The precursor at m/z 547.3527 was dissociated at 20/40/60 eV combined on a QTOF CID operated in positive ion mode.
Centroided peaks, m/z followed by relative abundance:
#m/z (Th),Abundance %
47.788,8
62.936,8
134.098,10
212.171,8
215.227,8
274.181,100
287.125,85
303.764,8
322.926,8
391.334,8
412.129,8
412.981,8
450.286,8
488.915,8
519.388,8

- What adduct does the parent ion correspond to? [2M+H]+
- Fragment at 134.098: C9H12N+
- Write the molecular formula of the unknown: C17H23NO2
- Annotation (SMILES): O=C(CC1(O)CCCCC1)NC1(c2ccccc2)CC1
